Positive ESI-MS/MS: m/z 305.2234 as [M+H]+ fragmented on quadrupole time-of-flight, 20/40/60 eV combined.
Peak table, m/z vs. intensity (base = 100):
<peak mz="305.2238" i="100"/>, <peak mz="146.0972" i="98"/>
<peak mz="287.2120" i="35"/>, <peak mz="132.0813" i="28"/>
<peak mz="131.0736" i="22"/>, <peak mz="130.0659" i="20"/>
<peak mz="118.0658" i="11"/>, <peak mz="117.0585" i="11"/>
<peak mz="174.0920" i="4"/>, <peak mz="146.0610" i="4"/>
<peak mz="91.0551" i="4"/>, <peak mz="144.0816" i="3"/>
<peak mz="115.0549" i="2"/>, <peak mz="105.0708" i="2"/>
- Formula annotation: C18H28N2O2
- Any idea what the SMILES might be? CCC(NC(=O)C1CCN(C)c2ccccc21)C(O)C(C)C
